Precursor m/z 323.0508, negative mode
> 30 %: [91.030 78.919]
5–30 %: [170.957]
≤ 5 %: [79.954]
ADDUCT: [M-H]-
FORMULA: C13H17BrN4O
GROUPS: secondary amine, urea, pyridine, piperidine, pyrrolidine, aryl bromide
SMILES: O=C(Nc1ccncc1Br)NC1CC2CCC(C1)N2
INSTRUMENT: Bruker timsTOF Pro 2
COLLISION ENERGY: 60 eV
CCS: 169.9
